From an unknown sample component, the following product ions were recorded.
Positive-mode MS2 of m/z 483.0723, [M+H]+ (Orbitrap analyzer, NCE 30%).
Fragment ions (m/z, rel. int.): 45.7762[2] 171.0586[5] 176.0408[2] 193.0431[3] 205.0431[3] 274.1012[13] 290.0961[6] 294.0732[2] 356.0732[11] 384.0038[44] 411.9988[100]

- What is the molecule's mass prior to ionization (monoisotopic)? 482.0649
- Formula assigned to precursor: C20H21ClFN4O3S2+
- Key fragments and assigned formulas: 411.9988 C16H12ClFN3O3S2+; 384.0038 C15H12ClFN3O2S2+; 274.1012 C14H16N3OS+; 205.0431 C10H9N2OS+; 193.0431 C9H9N2OS+
- The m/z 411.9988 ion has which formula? C16H12ClFN3O3S2+
- Which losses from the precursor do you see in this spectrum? C4H9N (pyrrolidine) to 411.9988
- Which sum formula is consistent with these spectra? C20H20ClFN4O3S2
- Calculate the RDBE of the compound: 12
- Which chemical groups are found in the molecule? amide; aniline nitrogen; sulfonamide; benzene ring; pyrrolidine; thiazole; aryl fluoride
- Please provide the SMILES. Cc1csc(-c2cc(S(=O)(=O)Nc3cc(F)ccc3Cl)cn2CC(=O)N2CCCC2)n1
